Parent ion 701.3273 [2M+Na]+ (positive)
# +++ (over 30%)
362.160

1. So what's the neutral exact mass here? 339.1695
2. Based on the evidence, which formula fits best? C18H21N5O2
3. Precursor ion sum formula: C36H42N10NaO4+
4. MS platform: Bruker timsTOF Pro 2
5. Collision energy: 20 eV
6. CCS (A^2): 249.3
